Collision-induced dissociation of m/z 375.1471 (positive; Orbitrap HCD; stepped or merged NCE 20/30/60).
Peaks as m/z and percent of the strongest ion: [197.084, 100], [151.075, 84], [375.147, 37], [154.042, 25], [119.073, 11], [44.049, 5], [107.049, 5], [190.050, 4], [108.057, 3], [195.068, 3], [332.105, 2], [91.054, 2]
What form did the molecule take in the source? [M+H]+
Formulas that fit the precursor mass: C20H23ClN2O3 (+0.3 ppm), C10H23FN6O6S (+3.9 ppm), C16H16F2N8O (-4.5 ppm); 50 CHNOPSFCl formulas within 5 ppm
Deduce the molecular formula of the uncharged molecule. C20H23ClN2O3
Major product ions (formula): 197.084 C10H14ClN2+, 154.042 C8H9ClN+, 151.075 C9H11O2+, 119.073 C8H9N+, 44.049 C2H6N+
Assigned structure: c1cc(N2CCN(C(=O)Cc3ccc(OC)c(OC)c3)CC2)ccc1Cl
Compound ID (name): 1-[4-(4-chlorophenyl)piperazin-1-yl]-2-(3,4-dimethoxyphenyl)ethanone
